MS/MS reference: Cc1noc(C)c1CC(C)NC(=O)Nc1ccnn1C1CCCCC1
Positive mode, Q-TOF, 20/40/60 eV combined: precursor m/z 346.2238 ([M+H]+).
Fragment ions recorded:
264.1460 [100] C12H18N5O2+, 138.0915 [78] C8H12NO+, 84.0553 [67] C3H6N3+, 346.2242 [44] C18H28N5O2+, 96.0808 [33] C6H10N+, 110.0351 [28] C4H4N3O+, 155.1179 [14] C8H15N2O+, 95.0726 [9] C6H9N+, 81.0568 [8] C5H7N+, 181.0969 [8] C9H13N2O2+, 127.0614 [7] C4H7N4O+, 80.0489 [6] C5H6N+
CCS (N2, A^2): 180.2
